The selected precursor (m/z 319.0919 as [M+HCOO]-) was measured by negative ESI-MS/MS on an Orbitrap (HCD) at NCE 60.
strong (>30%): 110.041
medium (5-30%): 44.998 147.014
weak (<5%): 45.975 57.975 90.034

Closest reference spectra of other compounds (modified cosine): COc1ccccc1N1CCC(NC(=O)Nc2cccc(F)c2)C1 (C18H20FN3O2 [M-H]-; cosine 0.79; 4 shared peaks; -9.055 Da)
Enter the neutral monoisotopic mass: 274.0940
Based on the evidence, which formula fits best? C15H15FN2S
Which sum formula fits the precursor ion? C16H16FN2O2S-
In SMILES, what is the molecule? CC(NC(=S)Nc1ccc(F)cc1)c1ccccc1
